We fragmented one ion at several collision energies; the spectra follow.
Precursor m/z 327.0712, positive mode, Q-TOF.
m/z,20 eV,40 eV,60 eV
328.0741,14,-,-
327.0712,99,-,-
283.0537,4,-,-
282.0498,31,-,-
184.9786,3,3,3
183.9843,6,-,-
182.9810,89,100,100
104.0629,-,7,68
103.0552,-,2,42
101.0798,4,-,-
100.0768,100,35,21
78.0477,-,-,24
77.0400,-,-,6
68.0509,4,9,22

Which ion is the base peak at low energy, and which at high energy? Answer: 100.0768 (C5H10NO+) and 182.9810 (C8H8Br+), respectively.
- What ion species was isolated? [M+H]+
- Fragment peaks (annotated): 282.0498 C13H17BrNO+; 182.9810 C8H8Br+; 104.0629 C8H8+; 103.0552 C8H7+; 100.0768 C5H10NO+; 68.0509 C4H6N+
- From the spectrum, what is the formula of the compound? C14H19BrN2O2
- Resolved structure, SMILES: C1(OC)CNC(C(=O)NCc2ccc(Br)cc2C)C1
